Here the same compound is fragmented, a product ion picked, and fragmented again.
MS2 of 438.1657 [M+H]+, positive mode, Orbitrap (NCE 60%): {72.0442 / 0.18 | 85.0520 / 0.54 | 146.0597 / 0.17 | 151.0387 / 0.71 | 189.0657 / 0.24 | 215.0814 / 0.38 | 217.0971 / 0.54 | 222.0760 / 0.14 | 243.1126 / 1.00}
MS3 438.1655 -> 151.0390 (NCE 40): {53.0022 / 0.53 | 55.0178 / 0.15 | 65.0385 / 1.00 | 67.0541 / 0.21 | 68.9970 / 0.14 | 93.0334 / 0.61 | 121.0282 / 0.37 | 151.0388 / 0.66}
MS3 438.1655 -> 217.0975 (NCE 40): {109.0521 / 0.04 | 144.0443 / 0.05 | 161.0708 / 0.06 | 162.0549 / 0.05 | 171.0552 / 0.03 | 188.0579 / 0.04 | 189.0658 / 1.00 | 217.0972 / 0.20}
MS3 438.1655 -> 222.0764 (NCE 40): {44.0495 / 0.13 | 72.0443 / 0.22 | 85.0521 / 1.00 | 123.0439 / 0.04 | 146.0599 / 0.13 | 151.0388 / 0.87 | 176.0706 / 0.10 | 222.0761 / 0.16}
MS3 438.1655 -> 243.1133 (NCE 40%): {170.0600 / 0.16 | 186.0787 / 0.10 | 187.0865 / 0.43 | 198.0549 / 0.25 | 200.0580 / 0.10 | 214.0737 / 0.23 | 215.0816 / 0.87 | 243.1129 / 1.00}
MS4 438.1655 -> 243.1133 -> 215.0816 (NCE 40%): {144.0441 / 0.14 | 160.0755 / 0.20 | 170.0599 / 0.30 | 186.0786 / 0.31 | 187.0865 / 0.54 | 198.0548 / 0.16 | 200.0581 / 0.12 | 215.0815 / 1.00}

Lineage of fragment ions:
C23H24N3O6+ -(C15H17N3O3)-> C8H7O3+
C23H24N3O6+ -(C11H11NO4)-> C12H13N2O2+
C23H24N3O6+ -(C12H12N2O2)-> C11H12NO4+
C23H24N3O6+ -(C9H9NO4)-> C14H15N2O2+ -(C2H4)-> C12H11N2O2+
1. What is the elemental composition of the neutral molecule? C23H23N3O6
2. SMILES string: CCOc1ccc(-c2ccc(=O)n(CCNC(=O)COc3ccc4c(c3)OCO4)n2)cc1
